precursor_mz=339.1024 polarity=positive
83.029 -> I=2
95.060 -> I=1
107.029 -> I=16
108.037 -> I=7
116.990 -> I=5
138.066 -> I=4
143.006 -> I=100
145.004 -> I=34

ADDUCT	[M+H]+
NEUTRAL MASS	338.0946
FORMULA	C15H16ClFN4O2
SMILES	CN(Cc1ccc(F)c(Cl)c1)C(=O)C1CCc2n[nH]c(=O)n2C1
INSTRUMENT	Bruker timsTOF Pro 2
COLLISION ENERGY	60 eV
CCS	174.8
